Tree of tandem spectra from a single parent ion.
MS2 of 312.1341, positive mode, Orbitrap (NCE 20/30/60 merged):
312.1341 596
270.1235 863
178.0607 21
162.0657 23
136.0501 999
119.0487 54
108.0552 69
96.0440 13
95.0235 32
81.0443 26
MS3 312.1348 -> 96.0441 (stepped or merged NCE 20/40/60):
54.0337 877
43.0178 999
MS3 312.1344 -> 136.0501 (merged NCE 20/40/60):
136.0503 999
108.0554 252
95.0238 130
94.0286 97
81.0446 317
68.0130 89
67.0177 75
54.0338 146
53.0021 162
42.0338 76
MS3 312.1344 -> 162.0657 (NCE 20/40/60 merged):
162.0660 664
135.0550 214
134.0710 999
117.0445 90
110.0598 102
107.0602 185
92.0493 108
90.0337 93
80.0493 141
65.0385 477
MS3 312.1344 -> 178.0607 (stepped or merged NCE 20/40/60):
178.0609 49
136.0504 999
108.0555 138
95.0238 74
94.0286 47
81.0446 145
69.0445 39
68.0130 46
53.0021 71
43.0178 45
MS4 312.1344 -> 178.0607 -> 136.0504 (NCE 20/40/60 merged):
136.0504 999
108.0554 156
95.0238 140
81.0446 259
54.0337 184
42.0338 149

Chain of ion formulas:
C17H18N3O3+ -(C11H12O2)-> C6H6N3O+
C17H18N3O3+ -(C9H10O2)-> C8H8N3O+
C17H18N3O3+ -(C9H10O)-> C8H8N3O2+ -(C2H2O)-> C6H6N3O+
Question: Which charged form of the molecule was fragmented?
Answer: [M+H]+
Question: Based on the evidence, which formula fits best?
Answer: C17H17N3O3
Question: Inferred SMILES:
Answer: n1cc2c(nc1NC(C)=O)CC(c1ccc(OC)cc1)CC2=O
